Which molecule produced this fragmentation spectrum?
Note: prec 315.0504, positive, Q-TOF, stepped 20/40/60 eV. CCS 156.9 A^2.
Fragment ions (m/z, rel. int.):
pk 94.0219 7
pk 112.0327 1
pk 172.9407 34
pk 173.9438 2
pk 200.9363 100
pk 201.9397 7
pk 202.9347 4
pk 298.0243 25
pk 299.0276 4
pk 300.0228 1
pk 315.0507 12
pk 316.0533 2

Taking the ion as [M+H]+, the neutral mass is 315.0504 - 1.0073 = 314.0431 Da.
Elemental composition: C13H16BrFN2O, +0.4 ppm, RDBE 6.
Breaking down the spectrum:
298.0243 C13H14BrFNO+, loss of ammonia (H3N)
200.9363 C7H3BrFO+, loss of C6H14N2
172.9407 C6H3BrF+, loss of C7H14N2O
94.0219 C6H3F+, loss of C7H14BrN2O
Fragment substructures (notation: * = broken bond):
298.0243 *C1CCN(C(=O)c2cc(F)ccc2Br)C(C)C1
200.9363 *C(=O)c1cc(F)ccc1Br
172.9407 *c1cc(F)ccc1Br
94.0219 *c1ccc(F)cc1*
Identity: 1-(2-bromo-5-fluorobenzoyl)-2-methylpiperidin-4-amine, C13H16BrFN2O, structure CC1CC(N)CCN1C(=O)c1cc(F)ccc1Br.
